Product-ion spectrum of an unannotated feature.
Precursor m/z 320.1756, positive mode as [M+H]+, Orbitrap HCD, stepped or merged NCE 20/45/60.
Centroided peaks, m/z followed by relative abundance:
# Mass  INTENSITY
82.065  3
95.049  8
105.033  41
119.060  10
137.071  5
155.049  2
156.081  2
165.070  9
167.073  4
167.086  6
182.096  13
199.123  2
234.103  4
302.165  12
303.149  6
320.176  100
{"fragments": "302.165 C20H20N3+, 182.096 C13H12N+, 105.033 C7H5O+", "formula": "C20H21N3O", "groups": "amide, benzene ring", "smiles": "O=C(NNC1=NC2(CCCC2)Cc2ccccc21)c1ccccc1"}
